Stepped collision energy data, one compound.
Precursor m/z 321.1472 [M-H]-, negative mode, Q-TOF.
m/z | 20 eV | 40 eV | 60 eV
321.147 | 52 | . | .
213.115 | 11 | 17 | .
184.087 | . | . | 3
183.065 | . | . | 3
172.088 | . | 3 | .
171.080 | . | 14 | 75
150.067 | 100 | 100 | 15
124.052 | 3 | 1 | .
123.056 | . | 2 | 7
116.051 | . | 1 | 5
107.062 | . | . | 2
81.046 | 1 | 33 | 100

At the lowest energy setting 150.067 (C7H8N3O-) is the base peak; at the highest, 81.046 (C4H5N2-) is.
{"formula": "C17H18N6O", "name": "5-{3-benzyl-5H,6H,7H,8H-[1,2,4]triazolo[4,3-a]pyrazine-7-carbonyl}-3-methyl-1H-pyrazole", "smiles": "Cc1cc(C(=O)N2CCn3c(Cc4ccccc4)nnc3C2)[nH]n1"}
